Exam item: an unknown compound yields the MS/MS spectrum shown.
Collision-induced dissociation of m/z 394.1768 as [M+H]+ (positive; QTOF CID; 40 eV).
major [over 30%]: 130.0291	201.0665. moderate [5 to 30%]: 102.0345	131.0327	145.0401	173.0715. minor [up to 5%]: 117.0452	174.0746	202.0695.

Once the [M+H]+ adduct is accounted for, M = 394.1768 - 1.0073 = 393.1695 Da.
How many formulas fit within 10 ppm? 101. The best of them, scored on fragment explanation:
C15H23N9O2S 0.0 ppm, 100%
C19H24FN3O5 -1.2 ppm, 100%
C22H23N3O4 +1.7 ppm, 98%
C20H28NO5P -2.5 ppm, 100%
Fragment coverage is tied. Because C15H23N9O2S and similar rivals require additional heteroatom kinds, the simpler C22H23N3O4 is chosen (+1.7 ppm; RDBE 13).
The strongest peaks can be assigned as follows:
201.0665 C11H9N2O2+, loss of C11H15NO2
173.0715 C10H9N2O+, loss of C12H15NO3
145.0401 C8H5N2O+, loss of C14H19NO3
130.0291 C8H4NO+, loss of C14H20N2O3
102.0345 C7H4N+, loss of C15H20N2O4
Match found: C22H23N3O4 / n1(CC)nc(C(=O)OCC(=O)Nc2c(C)cccc2CC)c2ccccc2c1=O
